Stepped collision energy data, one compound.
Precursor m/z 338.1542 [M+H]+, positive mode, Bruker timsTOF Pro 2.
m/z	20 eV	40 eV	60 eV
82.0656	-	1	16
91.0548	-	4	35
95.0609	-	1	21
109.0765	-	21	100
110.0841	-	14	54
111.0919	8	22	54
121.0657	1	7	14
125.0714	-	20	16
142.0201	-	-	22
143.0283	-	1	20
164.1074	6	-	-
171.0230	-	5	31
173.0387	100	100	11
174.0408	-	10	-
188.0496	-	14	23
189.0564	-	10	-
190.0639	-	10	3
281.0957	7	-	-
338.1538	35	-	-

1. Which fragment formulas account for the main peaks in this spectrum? 143.0283 C5H7N2OS+, 142.0201 C5H6N2OS+, 121.0657 C8H9O+, 111.0919 C6H11N2+, 110.0841 C6H10N2+, 109.0765 C6H9N2+, 95.0609 C5H7N2+, 91.0548 C7H7+
2. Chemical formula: C16H23N3O3S
3. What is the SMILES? Cc1ccc(OCC(C)NS(=O)(=O)c2c(C)nn(C)c2C)cc1
4. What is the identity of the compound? 1,3,5-trimethyl-N-[1-(4-methylphenoxy)propan-2-yl]-1H-pyrazole-4-sulfonamide
